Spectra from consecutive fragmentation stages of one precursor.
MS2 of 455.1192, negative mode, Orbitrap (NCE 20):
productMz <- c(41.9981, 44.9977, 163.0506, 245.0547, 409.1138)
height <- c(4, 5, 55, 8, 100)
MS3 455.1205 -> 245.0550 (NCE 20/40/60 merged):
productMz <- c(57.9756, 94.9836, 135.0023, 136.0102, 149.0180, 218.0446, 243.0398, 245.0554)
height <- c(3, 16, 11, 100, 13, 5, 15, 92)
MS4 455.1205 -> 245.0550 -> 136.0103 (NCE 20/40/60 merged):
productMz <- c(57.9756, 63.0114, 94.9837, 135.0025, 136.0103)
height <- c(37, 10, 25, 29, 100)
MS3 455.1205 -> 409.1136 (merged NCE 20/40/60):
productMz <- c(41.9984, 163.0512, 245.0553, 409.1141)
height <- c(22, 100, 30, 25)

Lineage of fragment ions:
C22H20FN4O4S- -(C9H10N2O4)-> C13H10FN2S- -(C7H6F)-> C6H4N2S-
C22H20FN4O4S- -(CH2O2)-> C21H18FN4O2S-
Q: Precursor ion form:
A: [M+HCOO]-
Q: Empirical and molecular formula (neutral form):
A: C21H19FN4O2S
Q: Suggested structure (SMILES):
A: c1(=O)ccc(CCNC(=O)c2cc3c(C)nn(Cc4ccc(F)cc4)c3s2)c[nH]1
